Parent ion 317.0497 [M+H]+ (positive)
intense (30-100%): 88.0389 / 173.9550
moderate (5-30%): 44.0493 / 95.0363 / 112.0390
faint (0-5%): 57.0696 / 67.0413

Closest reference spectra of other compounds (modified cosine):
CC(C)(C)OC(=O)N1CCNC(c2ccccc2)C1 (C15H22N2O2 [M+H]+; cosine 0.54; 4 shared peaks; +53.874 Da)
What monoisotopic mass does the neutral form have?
316.0423
Molecular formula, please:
C12H17BrN2O3
What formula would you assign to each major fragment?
173.9550 C5H5BrNO+, 112.0390 C5H6NO2+, 88.0389 C3H6NO2+
Assigned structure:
CC(C)(C)OC(=O)NCCOc1cncc(Br)c1
Instrument:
Orbitrap ID-X
Collision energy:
NCE 60%
